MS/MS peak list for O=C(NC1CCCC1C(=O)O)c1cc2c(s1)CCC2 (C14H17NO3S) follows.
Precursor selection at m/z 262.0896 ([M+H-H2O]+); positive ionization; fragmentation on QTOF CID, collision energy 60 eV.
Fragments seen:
70.995:5 77.039:38 79.055:54 94.995:3 95.049:7 97.010:5 123.027:35 151.022:100 153.018:6
